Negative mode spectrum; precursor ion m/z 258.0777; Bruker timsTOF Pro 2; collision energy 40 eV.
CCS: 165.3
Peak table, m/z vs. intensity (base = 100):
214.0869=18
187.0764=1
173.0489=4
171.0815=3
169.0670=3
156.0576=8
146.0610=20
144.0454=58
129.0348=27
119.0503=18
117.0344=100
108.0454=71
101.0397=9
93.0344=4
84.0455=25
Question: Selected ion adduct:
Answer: [M-H]-
Question: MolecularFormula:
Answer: C14H13NO4
Question: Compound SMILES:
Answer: O=C(O)C1(C(=O)NCc2cc3ccccc3o2)CC1
